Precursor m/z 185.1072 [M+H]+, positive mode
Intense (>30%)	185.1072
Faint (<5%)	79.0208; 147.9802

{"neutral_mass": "184.1000", "formula": "C12H12N2", "precursor_ion": "C12H13N2+", "instrument": "Orbitrap ID-X", "collision_energy": "NCE 20%"}
